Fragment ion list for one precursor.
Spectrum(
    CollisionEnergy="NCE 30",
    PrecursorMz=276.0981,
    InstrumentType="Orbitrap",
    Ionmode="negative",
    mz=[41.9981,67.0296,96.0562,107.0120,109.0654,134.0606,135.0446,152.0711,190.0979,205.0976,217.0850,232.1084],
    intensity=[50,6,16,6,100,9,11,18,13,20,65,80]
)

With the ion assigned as [M-H]-, the free molecule has mass 276.0981 + 1.0073 = 277.1054.
The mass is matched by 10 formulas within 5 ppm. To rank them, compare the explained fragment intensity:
C13H15N3O4 -3.2 ppm, 100%
C8H16ClN7O2 -0.1 ppm, 75%
C11H17F2N3OS -2.4 ppm, 51%
C12H18F2NO2P +3.8 ppm, 48%
The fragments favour C13H15N3O4 (-3.2 ppm; RDBE 8).
Interpreting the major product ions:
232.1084 C12H14N3O2-, loss of carbon dioxide (CO2)
217.0850 C11H11N3O2-, loss of C2H3O2
190.0979 C10H12N3O-, loss of C3H2O3
152.0711 C8H10NO2-, loss of C5H4N2O2
109.0654 C7H9O-, loss of C6H5N3O3
96.0562 C4H6N3-, loss of C9H8O4
41.9981 CNO-, loss of C12H14N2O3; cyanate
Here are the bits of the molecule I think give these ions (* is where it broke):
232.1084 *Cn1cc(NC(=O)c2c(C)oc(C)c2C)cn1
217.0850 *n1cc(NC(=O)c2c(C)oc(C)c2C)cn1
152.0711 *NC(=O)c1c(C)oc(C)c1C
109.0654 *c1c(C)oc(C)c1C
Which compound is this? 2-[4-(2,4,5-trimethylfuran-3-amido)-1H-pyrazol-1-yl]acetic acid, C13H15N3O4, SMILES Cc1oc(C)c(C(=O)Nc2cnn(CC(=O)O)c2)c1C.
